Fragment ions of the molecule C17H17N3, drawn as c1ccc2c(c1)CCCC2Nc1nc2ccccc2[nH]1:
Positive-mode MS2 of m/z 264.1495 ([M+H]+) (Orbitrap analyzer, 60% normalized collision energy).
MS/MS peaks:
134.0713: 1.00 <C7H8N3+>, 131.0856: 0.82 <C10H11+>, 91.0541: 0.40 <C7H7+>, 92.0494: 0.08
129.0700: 0.07 <C10H9+>, 116.0621: 0.05 <C9H8+>
